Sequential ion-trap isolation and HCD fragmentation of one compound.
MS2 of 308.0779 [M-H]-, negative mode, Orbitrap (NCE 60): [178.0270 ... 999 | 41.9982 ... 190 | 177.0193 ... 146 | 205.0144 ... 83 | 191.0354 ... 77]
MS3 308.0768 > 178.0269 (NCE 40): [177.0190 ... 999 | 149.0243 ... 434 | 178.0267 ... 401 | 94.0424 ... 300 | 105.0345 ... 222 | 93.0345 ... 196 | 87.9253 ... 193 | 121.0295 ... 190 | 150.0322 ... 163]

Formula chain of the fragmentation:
C14H14NO7- -(C5H8NO3)-> C9H6O4-
- Empirical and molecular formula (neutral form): C14H15NO7
- So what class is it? Organoheterocyclic compounds > Benzopyrans > 1-benzopyrans
- Can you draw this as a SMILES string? COc1c(O)c(C)cc2oc(NC(C)C(=O)O)c(O)c(=O)c12
